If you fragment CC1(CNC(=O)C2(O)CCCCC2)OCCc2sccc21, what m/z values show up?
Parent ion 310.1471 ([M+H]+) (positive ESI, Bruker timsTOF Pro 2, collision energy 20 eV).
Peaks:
109.065 11
111.027 39
126.092 18
144.102 12
149.043 19
166.069 32
167.053 27
184.080 64
210.059 19
292.137 64
310.148 100
Collision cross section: 168.4
